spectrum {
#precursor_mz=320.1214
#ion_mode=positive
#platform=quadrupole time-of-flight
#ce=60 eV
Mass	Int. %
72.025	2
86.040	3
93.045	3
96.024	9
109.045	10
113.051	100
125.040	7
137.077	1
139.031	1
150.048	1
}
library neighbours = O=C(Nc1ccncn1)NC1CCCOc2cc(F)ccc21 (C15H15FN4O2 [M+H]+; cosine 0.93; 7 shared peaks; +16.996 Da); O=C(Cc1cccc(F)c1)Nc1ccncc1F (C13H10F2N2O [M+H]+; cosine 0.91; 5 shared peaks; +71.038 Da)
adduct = [M+H]+
neutral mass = 319.1132
candidate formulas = C17H19FNO2P (+1.2 ppm), C16H15F2N3O2 (+2.8 ppm), C9H20F3N5S2 (+9.1 ppm), C22H13N3 (+10.0 ppm); 50 CHNOPSFCl formulas within 10 ppm
formula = C16H15F2N3O2
precursor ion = C16H16F2N3O2+
diagnostic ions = 109.045 = fluorobenzyl
smiles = O=C(Nc1ccncc1F)NC1CCCOc2cc(F)ccc21
